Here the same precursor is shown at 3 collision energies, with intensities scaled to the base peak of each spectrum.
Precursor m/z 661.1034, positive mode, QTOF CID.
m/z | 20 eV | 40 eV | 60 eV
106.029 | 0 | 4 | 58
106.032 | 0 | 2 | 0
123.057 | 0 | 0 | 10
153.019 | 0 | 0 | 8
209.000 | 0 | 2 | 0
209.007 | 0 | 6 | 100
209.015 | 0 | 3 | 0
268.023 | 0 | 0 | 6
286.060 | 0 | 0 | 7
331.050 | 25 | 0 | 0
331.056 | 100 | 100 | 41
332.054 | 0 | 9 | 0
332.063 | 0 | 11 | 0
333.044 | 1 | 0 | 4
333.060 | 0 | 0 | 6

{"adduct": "[2M+H]+", "fragments": "209.007 C10H6FO2S+, 106.029 C6H4NO+", "formula": "C16H11FN2O3S", "name": "4-fluoro-3-{[(pyridin-3-yl)formamido]methyl}-1-benzothiophene-2-carboxylic acid", "smiles": "O=C(NCc1c(C(=O)O)sc2cccc(F)c12)c1cccnc1"}
